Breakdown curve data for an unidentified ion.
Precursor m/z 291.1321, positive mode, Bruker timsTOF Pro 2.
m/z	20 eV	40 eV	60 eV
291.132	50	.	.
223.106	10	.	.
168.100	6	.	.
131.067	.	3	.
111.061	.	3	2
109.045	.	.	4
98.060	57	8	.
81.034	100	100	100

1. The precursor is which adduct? [M+H]+
2. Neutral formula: C13H17F3N2O2
3. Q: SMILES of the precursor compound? O=C(NCc1ccco1)NC1CCCC(C(F)(F)F)C1
